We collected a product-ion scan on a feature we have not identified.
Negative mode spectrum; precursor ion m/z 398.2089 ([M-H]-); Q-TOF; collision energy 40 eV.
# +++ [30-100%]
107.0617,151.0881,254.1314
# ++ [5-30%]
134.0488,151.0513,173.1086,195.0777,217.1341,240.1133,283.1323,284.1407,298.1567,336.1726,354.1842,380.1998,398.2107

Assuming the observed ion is [M-H]-, M is 398.2089 + 1.0073 = 399.2162 Da.
Mass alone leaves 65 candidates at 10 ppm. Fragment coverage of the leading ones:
C13H31FN7O4P +0.6 ppm, 88%
C22H29N3O4 +0.9 ppm, 100%
C13H34N7O3PS -4.9 ppm, 83%
C20H26FN7O -5.3 ppm, 94%
C13H28F3N9S +5.3 ppm, 82%
Assigned: C22H29N3O4; ppm error +0.9; rings + double bonds 10.
Assign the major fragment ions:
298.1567 C17H20N3O2-, loss of C5H8O2
254.1314 C15H16N3O-, loss of C7H12O3
240.1133 C14H14N3O-, loss of C8H14O3
151.0881 C8H11N2O-, loss of C14H17NO3
107.0617 C6H7N2-, loss of C16H21NO4
Final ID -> CC1Cc2c(C(=O)N(Cc3ccccc3)CC3(O)CCOCC3)n[nH]c2C(C)O1 | C22H29N3O4
